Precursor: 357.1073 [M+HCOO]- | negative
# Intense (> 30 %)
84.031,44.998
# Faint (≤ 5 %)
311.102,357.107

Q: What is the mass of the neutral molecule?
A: 312.1102
Q: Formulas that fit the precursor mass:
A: C10H21N2O7P (+1.5 ppm), C12H16F4N2O3 (-1.9 ppm), C12H17ClN6O2 (-3.4 ppm), C9H20N4O6S (-4.0 ppm); 29 CHNOPSFCl formulas within 5 ppm
Q: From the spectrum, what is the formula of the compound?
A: C12H17ClN6O2
Q: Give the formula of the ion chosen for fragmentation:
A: C13H18ClN6O4-
Q: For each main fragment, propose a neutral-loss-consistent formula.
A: 311.102 C12H16ClN6O2-, 84.031 CH2N5-
Q: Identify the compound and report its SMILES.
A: CCOc1cc(CNn2nnnc2N)cc(Cl)c1OCC
Q: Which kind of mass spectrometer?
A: Orbitrap ID-X
Q: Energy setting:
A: NCE 15%
